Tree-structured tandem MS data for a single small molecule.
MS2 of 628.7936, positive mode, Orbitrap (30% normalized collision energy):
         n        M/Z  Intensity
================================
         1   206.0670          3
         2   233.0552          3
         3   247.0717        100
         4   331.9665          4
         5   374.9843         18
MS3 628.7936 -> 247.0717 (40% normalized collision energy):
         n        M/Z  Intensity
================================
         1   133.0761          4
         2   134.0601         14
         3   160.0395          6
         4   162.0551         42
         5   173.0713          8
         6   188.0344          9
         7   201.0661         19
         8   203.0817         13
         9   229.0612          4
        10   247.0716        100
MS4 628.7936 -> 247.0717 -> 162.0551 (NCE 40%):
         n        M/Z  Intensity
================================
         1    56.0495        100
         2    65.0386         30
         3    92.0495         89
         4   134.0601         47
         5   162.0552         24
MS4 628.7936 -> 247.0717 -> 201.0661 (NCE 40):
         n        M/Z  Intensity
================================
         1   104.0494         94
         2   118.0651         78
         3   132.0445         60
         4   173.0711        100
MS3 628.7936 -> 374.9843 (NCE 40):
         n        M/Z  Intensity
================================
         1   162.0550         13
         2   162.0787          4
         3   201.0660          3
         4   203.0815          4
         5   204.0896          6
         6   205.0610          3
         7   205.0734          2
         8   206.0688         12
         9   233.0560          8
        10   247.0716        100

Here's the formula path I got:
C12H12I3N2O4+ -(I2)-> C12H12IN2O4+
So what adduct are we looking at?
[M+H]+
What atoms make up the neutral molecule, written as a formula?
C12H11I3N2O4
Substance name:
Metrizoic acid
Please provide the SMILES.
CC(=O)Nc1c(I)c(C(=O)O)c(I)c(N(C)C(C)=O)c1I
